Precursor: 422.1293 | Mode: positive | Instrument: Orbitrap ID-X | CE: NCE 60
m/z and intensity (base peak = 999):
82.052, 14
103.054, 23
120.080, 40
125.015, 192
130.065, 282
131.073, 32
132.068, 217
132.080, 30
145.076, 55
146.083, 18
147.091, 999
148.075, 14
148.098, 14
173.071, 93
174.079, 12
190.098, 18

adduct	[M+H]+
formula	C20H24ClN3O3S
smiles	CCCS(=O)(=O)N1CCCc2cc(NC(=O)NCc3ccc(Cl)cc3)ccc21
